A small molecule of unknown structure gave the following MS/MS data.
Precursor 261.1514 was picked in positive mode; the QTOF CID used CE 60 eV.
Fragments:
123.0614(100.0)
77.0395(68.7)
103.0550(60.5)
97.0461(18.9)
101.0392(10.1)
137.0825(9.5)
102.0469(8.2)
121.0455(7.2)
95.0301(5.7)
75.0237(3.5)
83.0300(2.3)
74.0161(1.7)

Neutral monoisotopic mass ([M+H]+): 261.1514 - 1.0073 = 260.1441 Da
Mass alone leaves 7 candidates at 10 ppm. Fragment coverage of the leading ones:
C14H17FN4 +1.5 ppm, 100%
C11H18F2N4O -2.9 ppm, 73%
C13H21FO4 +6.7 ppm, 10%
C9H20N6OS +8.4 ppm, 29%
C14H17FN4 was retained as the molecular formula: +1.5 ppm, RDBE 8, best fragment agreement.
The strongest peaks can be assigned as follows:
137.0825 C6H9N4+, loss of C8H9F
123.0614 C8H8F+, loss of C6H10N4
121.0455 C8H6F+, loss of C6H12N4
103.0550 C8H7+, loss of C6H11FN4
101.0392 C8H5+, loss of C6H13FN4
97.0461 C6H6F+, loss of C8H12N4
77.0395 C6H5+, loss of C8H13FN4; phenyl
Solution: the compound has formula C14H17FN4 and SMILES c1c(C)ccc(F)c1CNc1nnc2n1CCCC2.
